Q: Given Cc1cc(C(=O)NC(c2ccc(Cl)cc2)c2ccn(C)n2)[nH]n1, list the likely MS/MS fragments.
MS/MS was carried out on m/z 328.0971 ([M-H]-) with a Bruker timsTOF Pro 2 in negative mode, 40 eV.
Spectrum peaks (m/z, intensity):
65.013;5, 67.031;5, 81.047;100, 92.026;26, 105.047;4, 106.041;39, 111.001;41, 135.996;85, 195.043;10, 203.037;6, 231.020;93, 246.042;8
